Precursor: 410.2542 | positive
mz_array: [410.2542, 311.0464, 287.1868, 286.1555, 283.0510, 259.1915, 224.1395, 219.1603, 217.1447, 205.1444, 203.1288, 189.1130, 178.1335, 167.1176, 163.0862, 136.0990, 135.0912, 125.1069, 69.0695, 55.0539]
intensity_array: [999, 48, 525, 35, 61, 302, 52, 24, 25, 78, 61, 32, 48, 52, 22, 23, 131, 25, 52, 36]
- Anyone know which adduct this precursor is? [M+H]+
- Neutral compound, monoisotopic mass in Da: 409.2478
- Formulas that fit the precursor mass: C22H35NO6 (+1.2 ppm), C23H31N5O2 (-2.1 ppm), C14H33FN9O2P (-2.4 ppm), C18H34F3N5S (-4.3 ppm); 22 CHNOPSFCl formulas within 5 ppm
- What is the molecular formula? C23H31N5O2
- Suggested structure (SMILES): COc1ccccc1NC(=O)C1CCN(c2cnc(N3CCCCCC3)nc2)CC1
- Can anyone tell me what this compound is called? 1-[2-(AZEPAN-1-YL)PYRIMIDIN-5-YL]-N-(2-METHOXYPHENYL)PIPERIDINE-4-CARBOXAMIDE
- Instrument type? Orbitrap ID-X
- CE: NCE 20/45/60 merged
